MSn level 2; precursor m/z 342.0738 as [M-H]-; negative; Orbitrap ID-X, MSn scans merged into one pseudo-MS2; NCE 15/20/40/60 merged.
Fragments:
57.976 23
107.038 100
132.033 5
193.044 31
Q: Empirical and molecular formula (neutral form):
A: C17H17N3OS2
Q: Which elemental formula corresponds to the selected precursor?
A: C17H16N3OS2-
Q: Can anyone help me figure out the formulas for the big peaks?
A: 193.044 C9H9N2OS-, 107.038 C6H5NO-, 57.976 CNS-
Q: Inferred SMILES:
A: c1ccc2nc(COc3ccc(NC(=S)NCC)cc3)sc2c1
